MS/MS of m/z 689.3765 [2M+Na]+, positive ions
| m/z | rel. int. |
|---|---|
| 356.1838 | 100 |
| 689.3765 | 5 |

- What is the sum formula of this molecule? C19H27NO4
- Instrument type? Bruker timsTOF Pro 2
- Collision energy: 20 eV
- Collision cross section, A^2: 256.0
